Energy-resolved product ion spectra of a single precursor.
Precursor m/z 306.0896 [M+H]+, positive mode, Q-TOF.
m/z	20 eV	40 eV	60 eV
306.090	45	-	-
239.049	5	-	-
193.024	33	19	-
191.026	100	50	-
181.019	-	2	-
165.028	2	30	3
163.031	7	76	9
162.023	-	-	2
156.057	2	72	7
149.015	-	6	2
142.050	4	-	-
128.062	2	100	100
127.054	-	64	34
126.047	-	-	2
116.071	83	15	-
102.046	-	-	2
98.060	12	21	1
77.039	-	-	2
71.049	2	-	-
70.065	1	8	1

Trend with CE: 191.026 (C11H8ClO+) dominant early, 128.062 (C10H8+) dominant late.
Q: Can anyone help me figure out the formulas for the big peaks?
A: 191.026 C11H8ClO+; 163.031 C10H8Cl+; 128.062 C10H8+; 127.054 C10H7+; 116.071 C5H10NO2+; 98.060 C5H8NO+
Q: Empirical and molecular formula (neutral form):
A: C16H16ClNO3
Q: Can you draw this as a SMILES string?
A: C(=O)(C1C2Cc3c(Cl)cccc3C21)N1CCC(C(=O)O)C1
Q: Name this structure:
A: 1-{5-chloro-1H,1aH,6H,6aH-cyclopropa[a]indene-1-carbonyl}pyrrolidine-3-carboxylic acid
